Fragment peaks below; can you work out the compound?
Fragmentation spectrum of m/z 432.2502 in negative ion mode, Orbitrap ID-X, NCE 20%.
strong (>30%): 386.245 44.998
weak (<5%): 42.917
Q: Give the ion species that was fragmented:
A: [M+HCOO]-
Q: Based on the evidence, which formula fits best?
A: C22H33N3O3
Q: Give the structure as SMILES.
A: c1(CN2C(=O)COC(C)C2C(=O)NC2CC(C)(C)NC(C)(C)C2)ccccc1
